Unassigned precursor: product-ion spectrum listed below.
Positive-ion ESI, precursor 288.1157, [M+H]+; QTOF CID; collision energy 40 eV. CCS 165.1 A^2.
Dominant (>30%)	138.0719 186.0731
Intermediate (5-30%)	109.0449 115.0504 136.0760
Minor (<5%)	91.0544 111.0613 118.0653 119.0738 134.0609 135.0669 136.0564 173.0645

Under [M+H]+, neutral M equals 288.1157 - 1.0073 = 287.1084 Da.
Formula: C12H15F2N3O3, +1.0 ppm, RDBE 6 (one of 29 candidates at 10 ppm).
Fragment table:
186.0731 C9H10F2NO+, loss of C3H6N2O2
136.0760 C8H10NO+, loss of C4H6F2N2O2
118.0653 C8H8N+, loss of C4H8F2N2O3
115.0504 C4H7N2O2+, loss of C8H9F2NO
109.0449 C7H6F+, loss of C5H10FN3O3
91.0544 C7H7+, loss of C5H9F2N3O3
Suggested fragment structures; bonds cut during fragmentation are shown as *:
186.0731 *CNc1cccc(OC(F)F)c1C
136.0760 *CNc1cccc(O*)c1C
118.0653 *CNc1cccc(*)c1C
115.0504 *CC(=O)NC(=O)NC
Identified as 1-(2-{[3-(difluoromethoxy)-2-methylphenyl]amino}acetyl)-3-methylurea (C12H15F2N3O3); SMILES: CNC(=O)NC(=O)CNc1cccc(OC(F)F)c1C
